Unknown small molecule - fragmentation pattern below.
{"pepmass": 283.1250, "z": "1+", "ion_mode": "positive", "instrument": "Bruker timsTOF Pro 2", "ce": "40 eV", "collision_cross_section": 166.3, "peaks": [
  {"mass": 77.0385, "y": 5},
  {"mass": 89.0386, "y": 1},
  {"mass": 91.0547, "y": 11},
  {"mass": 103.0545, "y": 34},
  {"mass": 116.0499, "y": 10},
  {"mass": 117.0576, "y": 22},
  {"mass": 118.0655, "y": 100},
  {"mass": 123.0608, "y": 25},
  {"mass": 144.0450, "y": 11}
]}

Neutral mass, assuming [M+H]+: 283.1250 - 1.0073 = 282.1177 Da.
Taking C17H15FN2O from the 26 candidates at 10 ppm (+3.1 ppm error, RDBE 11).
Explained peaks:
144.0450 C9H6NO+, loss of C8H10FN
123.0608 C8H8F+, loss of C9H8N2O
118.0655 C8H8N+, loss of C9H8FNO
117.0576 C8H7N+, loss of C9H9FNO
116.0499 C8H6N+, loss of C9H10FNO
103.0545 C8H7+, loss of C9H9FN2O
91.0547 C7H7+, loss of C10H9FN2O; benzyl/tropylium
Pretty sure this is O=C(NCCc1ccc(F)cc1)c1cc2ccccn2c1 - formula checks out as C17H15FN2O.
